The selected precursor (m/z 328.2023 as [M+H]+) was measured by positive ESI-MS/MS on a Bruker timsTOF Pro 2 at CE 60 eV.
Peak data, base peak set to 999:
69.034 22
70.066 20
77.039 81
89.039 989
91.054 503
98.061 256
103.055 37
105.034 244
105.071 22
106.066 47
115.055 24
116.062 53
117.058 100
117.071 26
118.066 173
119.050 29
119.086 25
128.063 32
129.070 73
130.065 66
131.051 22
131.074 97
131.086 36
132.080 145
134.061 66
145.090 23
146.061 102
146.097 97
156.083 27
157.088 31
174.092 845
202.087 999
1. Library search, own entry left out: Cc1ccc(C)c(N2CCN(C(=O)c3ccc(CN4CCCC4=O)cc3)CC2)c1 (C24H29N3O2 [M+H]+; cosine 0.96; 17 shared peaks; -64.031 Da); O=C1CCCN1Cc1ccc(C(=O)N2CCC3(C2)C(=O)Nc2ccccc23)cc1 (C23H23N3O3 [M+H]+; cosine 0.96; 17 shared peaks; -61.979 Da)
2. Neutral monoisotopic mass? 327.1947
3. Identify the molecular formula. C19H25N3O2
4. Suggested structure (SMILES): O=C1CCCN1Cc1ccc(C(=O)N2CCCC3CNCC32)cc1
